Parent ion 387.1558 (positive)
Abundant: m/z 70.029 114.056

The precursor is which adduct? [M+H]+
Molecular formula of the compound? C20H22N2O6
Assign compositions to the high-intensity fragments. 114.056 C5H8NO2+; 70.029 C3H4NO+
Product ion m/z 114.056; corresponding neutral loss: C15H15NO4
Molecular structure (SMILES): O=C(Oc1cc2ccccc2cc1OC(=O)N1CCOCC1)N1CCOCC1
MS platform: Bruker timsTOF Pro 2
Collision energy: 60 eV
Collision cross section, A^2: 192.4
